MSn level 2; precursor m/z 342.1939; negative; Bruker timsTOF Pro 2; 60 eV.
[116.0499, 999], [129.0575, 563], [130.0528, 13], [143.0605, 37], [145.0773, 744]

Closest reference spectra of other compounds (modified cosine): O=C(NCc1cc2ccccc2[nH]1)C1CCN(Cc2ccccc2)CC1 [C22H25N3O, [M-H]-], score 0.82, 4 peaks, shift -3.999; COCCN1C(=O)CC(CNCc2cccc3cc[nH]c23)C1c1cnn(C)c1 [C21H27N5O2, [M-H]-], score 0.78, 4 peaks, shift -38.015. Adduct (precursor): [M-H]-. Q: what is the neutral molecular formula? C18H25N5O2. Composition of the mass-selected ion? C18H24N5O2-. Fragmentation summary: 145.0773 C9H9N2-; 143.0605 C9H7N2-; 129.0575 C9H7N-; 116.0499 C8H6N-. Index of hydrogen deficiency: 9. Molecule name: 2-[4-({[(1H-indol-2-yl)methyl]carbamoyl}amino)piperidin-1-yl]-N-methylacetamide. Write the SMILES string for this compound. CNC(=O)CN1CCC(NC(=O)NCc2cc3ccccc3[nH]2)CC1.
